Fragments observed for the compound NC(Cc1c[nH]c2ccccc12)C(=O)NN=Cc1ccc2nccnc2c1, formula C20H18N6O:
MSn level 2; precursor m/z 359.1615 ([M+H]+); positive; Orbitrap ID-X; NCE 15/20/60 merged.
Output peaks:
# Product m/z	RelativeIntensity
115.0540	16
130.0650	35
132.0806	100
142.0650	26
143.0603	32
144.0807	27
156.0555	14
159.0917	98
170.0601	73
199.0616	36
342.1350	96
359.1617	19
